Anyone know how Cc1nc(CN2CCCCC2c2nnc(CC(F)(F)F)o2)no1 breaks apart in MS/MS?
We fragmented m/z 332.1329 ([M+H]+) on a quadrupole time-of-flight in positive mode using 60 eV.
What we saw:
96.082 999
94.064 77
152.074 67
68.049 67
97.042 56
89.040 44
94.067 43
69.070 36
81.058 35
180.114 27
139.088 26
105.035 26
Ion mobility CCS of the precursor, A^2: 171.3
